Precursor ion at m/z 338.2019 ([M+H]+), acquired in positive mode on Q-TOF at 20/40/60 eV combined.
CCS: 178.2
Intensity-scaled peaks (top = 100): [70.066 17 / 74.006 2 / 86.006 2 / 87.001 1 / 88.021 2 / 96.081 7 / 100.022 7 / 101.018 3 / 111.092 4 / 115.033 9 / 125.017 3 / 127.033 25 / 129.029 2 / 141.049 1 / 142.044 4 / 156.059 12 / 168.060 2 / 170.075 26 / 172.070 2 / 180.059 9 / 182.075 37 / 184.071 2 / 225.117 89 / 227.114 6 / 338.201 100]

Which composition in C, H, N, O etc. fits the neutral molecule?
C16H27N5OS
Which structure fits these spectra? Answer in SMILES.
CCc1nsc(N2CCCN(CC(=O)N(C)CC3CC3)CC2)n1
What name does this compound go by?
N-(cyclopropylmethyl)-2-[4-(3-ethyl-1,2,4-thiadiazol-5-yl)-1,4-diazepan-1-yl]-N-methylacetamide
